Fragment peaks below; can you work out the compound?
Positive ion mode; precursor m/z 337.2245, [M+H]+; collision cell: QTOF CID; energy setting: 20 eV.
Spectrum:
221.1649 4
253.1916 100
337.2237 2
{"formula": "C17H28N4O3", "smiles": "COC1CC(c2nnc(C)o2)N(CC(=O)NCC2CCCCC2)C1", "name": "N-(cyclohexylmethyl)-2-[(2R,4S)-4-methoxy-2-(5-methyl-1,3,4-oxadiazol-2-yl)pyrrolidin-1-yl]acetamide"}
